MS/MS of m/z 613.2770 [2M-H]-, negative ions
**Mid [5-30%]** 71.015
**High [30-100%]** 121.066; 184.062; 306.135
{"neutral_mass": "307.1420", "formula": "C16H21NO5", "precursor_ion": "C32H41N2O10-", "smiles": "Cc1ccc(OCCC(=O)N2CCOCC2C(=O)O)cc1C", "name": "4-[3-(3,4-dimethylphenoxy)propanoyl]morpholine-3-carboxylic acid", "instrument": "Bruker timsTOF Pro 2", "collision_energy": "stepped 20/40/60 eV", "ccs": "238.8"}
